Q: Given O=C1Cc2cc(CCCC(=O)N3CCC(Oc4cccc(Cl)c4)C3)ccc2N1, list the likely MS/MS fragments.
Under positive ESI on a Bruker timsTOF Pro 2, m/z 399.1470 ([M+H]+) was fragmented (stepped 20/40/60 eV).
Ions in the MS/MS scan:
146.0616 25
156.0818 11
160.0765 8
184.0767 10
198.0691 39
202.0873 48
266.0955 13
399.1484 100
Ion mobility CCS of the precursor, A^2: 197.6
